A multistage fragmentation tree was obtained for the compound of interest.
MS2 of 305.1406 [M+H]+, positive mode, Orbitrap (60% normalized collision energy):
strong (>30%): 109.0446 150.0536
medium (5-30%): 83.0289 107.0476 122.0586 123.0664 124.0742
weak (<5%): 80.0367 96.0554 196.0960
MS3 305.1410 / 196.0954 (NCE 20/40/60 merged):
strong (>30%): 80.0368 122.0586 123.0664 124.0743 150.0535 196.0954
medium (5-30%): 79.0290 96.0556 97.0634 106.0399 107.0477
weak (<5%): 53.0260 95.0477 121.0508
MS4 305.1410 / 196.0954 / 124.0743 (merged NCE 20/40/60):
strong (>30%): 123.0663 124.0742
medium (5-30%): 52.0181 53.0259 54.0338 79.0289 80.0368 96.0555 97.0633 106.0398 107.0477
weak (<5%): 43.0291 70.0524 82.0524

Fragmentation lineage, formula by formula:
C15H18FN4O2+, minus C7H6F gives C8H12N4O2+, minus C3H4O2 gives C5H8N4+
Formula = C15H17FN4O2
Smiles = CCOC(=O)Nc1ccc(NCc2ccc(F)cc2)nc1N
Name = Flupirtine
